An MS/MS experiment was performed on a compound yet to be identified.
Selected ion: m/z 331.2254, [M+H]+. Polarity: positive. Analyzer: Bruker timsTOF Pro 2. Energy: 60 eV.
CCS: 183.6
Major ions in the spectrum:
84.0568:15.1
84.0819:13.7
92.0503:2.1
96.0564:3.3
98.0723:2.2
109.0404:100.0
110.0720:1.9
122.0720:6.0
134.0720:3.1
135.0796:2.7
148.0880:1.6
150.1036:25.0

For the [M+H]+ case the neutral comes to 331.2254 - 1.0073 = 330.2181 Da.
A 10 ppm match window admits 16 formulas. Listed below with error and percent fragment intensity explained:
C14H27FN6O2 +0.5 ppm, 100%
C15H31N4O2P -1.0 ppm, 98%
C17H26N6O +4.0 ppm, 100%
C14H30N6OS -6.2 ppm, 97%
Rather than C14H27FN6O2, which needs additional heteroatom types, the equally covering C17H26N6O is selected (+4.0 ppm, RDBE 8).
Annotated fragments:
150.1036 C8H12N3+, loss of C9H15N3O
122.0720 C6H8N3+, loss of C11H19N3O
109.0404 C5H5N2O+, loss of C12H22N4
84.0819 C5H10N+, loss of C12H17N5O; tetrahydropyridinium (piperidine type)
84.0568 C3H6N3+, loss of C14H21N3O
Output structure Cc1nc(C2CCCCN2C(=O)c2cc(C)n(C(C)(C)C)n2)n[nH]1, formula C17H26N6O.
